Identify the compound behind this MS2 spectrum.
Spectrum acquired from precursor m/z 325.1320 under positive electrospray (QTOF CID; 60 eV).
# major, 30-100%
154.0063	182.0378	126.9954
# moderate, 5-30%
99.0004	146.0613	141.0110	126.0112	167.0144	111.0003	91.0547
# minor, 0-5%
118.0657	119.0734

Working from [M+H]+: M = 325.1320 - 1.0073 = 324.1247 Da.
formula_candidates=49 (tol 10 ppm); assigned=C16H21ClN2O3; error=+2.0 ppm; rdbe=7
Fragment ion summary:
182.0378 C9H9ClNO+, loss of C7H13NO2
154.0063 C7H5ClNO+, loss of C9H17NO2
146.0613 C9H8NO+, loss of C7H14ClNO2
141.0110 C7H6ClO+, loss of C9H16N2O2
126.9954 C6H4ClO+, loss of C10H18N2O2
126.0112 C6H5ClN+, loss of C10H17NO3
99.0004 C5H4Cl+, loss of C11H18N2O3
Which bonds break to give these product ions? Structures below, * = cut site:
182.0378 *CN1CCOc2ccc(Cl)cc21
146.0613 *CN1CCOc2ccc(*)cc21
141.0110 *COc1ccc(Cl)cc1*
126.9954 *Oc1ccc(Cl)cc1*
Result: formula C16H21ClN2O3, SMILES CN(CC1(CO)CC1)C(=O)CN1CCOc2ccc(Cl)cc21
